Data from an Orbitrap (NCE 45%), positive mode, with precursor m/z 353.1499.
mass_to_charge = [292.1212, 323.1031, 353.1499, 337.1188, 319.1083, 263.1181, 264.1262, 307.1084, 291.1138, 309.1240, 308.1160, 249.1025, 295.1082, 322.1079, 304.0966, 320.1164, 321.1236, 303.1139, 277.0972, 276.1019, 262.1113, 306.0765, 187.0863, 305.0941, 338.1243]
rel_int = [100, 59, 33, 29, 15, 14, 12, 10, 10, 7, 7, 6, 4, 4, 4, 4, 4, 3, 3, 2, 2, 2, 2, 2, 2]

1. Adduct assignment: [M+H]+
2. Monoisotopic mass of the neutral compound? 352.1423
3. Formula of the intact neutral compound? C20H20N2O4
4. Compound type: Phenylpyridines
5. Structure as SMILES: c1(N)ncc(-c2cccc(O)c2)cc1-c1cc(OC)c(OC)c(OC)c1
